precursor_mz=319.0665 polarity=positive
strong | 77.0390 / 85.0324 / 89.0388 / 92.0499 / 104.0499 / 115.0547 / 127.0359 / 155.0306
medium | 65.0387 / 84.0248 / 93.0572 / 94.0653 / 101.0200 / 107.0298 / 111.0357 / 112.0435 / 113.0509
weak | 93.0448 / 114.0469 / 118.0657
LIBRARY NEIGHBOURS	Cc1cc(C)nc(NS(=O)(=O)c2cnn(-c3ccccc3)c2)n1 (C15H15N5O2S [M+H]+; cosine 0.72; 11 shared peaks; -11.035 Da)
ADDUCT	[M+H]+
NEUTRAL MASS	318.0587
FORMULA	C14H11FN4O2S
FRAGMENTS	113.0509 C5H6FN2+, 111.0357 C5H4FN2+, 77.0390 C6H5+
RDBE	11
GROUPS	sulfonamide; benzene ring; pyridine; pyrazole; aryl fluoride
SMILES	O=S(=O)(Nc1ccncc1F)c1cnn(-c2ccccc2)c1
INSTRUMENT	Bruker timsTOF Pro 2
COLLISION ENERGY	60 eV
CCS	177.5
